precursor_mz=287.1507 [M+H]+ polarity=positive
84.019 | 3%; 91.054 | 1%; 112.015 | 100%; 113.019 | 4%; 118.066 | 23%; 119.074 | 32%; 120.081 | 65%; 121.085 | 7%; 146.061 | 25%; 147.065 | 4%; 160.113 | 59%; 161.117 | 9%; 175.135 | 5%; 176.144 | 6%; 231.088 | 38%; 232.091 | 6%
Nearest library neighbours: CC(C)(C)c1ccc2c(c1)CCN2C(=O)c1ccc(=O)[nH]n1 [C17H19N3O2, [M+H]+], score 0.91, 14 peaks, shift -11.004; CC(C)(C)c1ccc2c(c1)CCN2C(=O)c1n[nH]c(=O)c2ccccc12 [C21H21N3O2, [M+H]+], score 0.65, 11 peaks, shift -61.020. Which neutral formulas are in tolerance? C15H18N4O2 (+1.6 ppm), C13H23N2O3P (-4.2 ppm), C14H23ClN2O2 (-4.8 ppm), C9H20F2N4O4 (-6.4 ppm), C9H23ClN4O4 (+9.2 ppm); 23 CHNOPSFCl formulas within 10 ppm. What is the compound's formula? C15H18N4O2. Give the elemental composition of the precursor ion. C15H19N4O2+. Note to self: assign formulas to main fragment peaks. 160.113 C11H14N+, 120.081 C8H10N+, 112.015 C3H2N3O2+. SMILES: CC(C)(C)c1ccc2c(c1)CCN2C(=O)c1nc(=O)[nH][nH]1. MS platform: Bruker timsTOF Pro 2. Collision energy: 40 eV. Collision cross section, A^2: 171.8.
